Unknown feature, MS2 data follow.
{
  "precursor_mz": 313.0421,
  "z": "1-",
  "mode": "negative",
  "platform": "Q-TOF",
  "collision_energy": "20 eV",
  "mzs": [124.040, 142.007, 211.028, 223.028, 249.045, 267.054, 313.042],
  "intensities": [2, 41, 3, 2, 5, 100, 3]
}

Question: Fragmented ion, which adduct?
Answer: [M-H]-
Question: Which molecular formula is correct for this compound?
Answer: C13H15ClN2O3S
Question: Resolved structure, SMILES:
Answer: CCC(=O)N1CSCC1C(=O)Nc1cc(Cl)ccc1O
